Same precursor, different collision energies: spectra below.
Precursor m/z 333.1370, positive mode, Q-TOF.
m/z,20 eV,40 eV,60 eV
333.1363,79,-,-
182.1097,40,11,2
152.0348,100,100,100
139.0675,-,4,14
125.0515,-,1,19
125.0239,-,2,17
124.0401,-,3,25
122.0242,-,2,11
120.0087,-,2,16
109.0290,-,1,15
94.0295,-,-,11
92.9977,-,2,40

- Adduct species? [M+H]+
- Fragment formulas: 182.1097 C9H13FN3+; 152.0348 C7H6NO3+; 139.0675 C7H8FN2+; 125.0515 C6H6FN2+; 109.0290 C6H5O2+; 92.9977 C5HO2+
- Molecular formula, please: C16H17FN4O3
- What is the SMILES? COc1cc(=O)[nH]cc1C(=O)N1CCN(c2cncc(F)c2)CC1
